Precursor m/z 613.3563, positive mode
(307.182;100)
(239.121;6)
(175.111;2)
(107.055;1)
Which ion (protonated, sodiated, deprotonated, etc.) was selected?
[2M+H]+
Give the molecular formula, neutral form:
C17H23FN2O2
Write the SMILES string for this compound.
O=C(NCc1ccccc1OC1CCCC1)C1CC(F)CN1
MS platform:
Bruker timsTOF Pro 2
CE:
20 eV
CCS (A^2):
242.0
